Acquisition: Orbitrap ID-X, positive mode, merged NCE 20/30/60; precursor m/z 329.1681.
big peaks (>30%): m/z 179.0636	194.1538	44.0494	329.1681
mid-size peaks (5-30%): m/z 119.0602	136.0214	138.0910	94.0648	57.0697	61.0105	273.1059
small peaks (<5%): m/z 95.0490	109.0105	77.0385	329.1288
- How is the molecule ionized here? [M+H]+
- what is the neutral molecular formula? C19H24N2OS
- Peak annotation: 194.1538 C12H20NO+, 179.0636 C9H11N2S+, 138.0910 C8H12NO+, 136.0214 C7H6NS+, 44.0494 C2H6N+
- Notable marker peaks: 77.0385 = phenyl; 57.0697 = butyl cation
- What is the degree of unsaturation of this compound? 9
- Canonical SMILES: CC(C)(C)c1ccc(OCCNC(=S)Nc2ccccc2)cc1
